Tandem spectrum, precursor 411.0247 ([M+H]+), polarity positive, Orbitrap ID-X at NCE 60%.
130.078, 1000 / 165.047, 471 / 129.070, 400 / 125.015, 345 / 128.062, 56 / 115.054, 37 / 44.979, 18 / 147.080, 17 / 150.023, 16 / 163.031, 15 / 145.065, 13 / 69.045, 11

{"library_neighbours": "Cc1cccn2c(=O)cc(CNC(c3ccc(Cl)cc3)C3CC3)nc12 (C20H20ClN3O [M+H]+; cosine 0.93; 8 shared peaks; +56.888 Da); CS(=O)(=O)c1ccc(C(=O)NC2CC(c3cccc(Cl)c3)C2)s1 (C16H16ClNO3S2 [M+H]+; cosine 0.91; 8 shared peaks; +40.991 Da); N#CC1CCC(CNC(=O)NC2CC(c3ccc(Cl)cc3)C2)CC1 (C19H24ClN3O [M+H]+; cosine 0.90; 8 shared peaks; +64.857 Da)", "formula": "C19H17Cl3N2S", "fragments": "165.047 C10H10Cl+, 130.078 C10H10+, 129.070 C10H9+, 128.062 C10H8+, 125.015 C7H6Cl+, 115.054 C9H7+", "diagnostic_ions": "125.015 = chlorobenzyl", "class": "Phenylbutylamines", "name": "Butoconazole", "smiles": "Clc1ccc(CCC(Cn2ccnc2)Sc2c(Cl)cccc2Cl)cc1"}
